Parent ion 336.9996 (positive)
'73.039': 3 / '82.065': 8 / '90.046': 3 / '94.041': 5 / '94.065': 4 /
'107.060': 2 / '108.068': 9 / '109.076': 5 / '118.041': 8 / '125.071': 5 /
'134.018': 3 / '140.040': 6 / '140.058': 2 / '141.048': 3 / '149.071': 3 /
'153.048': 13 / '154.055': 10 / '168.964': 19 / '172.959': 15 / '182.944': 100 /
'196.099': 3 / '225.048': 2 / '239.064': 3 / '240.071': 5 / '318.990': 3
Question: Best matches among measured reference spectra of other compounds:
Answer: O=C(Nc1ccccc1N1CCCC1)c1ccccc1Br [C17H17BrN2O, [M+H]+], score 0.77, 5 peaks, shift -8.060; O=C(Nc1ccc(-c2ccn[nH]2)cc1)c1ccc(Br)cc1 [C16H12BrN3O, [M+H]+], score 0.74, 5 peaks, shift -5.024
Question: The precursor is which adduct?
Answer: [M+H]+
Question: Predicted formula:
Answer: C14H13BrN2OS
Question: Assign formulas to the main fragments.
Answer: 182.944 C7H4BrO+, 168.964 C7H6Br+, 153.048 C7H9N2S+
Question: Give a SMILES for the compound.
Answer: Cc1cc(C)nc(SCC(=O)c2ccc(Br)cc2)n1
Question: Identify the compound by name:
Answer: 1-(4-Bromophenyl)-2-[(4,6-dimethylpyrimidin-2-yl)thio]ethanone
Question: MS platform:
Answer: Orbitrap ID-X
Question: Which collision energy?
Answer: 60% (normalized)
